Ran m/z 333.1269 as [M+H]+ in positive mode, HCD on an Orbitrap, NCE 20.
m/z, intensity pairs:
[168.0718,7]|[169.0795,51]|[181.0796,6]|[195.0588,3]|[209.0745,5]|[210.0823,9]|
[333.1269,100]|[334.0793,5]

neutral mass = 332.1195
fragments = 210.0823 C10H14N2OS+, 209.0745 C10H13N2OS+, 181.0796 C9H13N2S+, 169.0795 C8H13N2S+, 168.0718 C8H12N2S+
formula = C17H20N2O3S
rdbe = 9
groups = amide; methoxy; benzene ring; thiazole
smiles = COc1ccc(OCC(=O)Nc2nc3c(s2)CC(C)CC3)cc1
